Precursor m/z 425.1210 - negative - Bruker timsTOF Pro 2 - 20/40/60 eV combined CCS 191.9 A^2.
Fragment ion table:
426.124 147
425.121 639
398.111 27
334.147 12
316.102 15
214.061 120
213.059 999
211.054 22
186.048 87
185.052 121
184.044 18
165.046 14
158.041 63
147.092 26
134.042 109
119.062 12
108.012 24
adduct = [M-H]-
formula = C20H19FN6O2S
name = N-ethyl-4-({[3-(3-fluorophenyl)-[1,2,4]triazolo[4,3-b]pyridazin-6-yl]amino}methyl)benzene-1-sulfonamide
smiles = CCNS(=O)(=O)c1ccc(CNc2ccc3nnc(-c4cccc(F)c4)n3n2)cc1
